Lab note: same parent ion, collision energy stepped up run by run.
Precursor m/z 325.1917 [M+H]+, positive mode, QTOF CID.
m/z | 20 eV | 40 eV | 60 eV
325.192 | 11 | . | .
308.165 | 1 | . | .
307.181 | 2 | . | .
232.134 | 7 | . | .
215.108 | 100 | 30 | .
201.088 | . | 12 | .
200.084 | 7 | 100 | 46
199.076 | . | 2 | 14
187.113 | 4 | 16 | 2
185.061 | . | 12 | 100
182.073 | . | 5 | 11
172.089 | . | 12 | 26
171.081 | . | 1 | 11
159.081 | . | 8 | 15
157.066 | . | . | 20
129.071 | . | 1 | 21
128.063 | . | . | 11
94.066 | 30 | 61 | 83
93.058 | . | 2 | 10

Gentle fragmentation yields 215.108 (C14H15O2+) as the main ion, while stronger fragmentation makes 185.061 (C12H9O2+) the main ion.
Formula: C20H24N2O2
Smiles: c12cc(C)c(C)cc1C1(CCO2)CC1C(=O)NCCc1ccc[nH]1
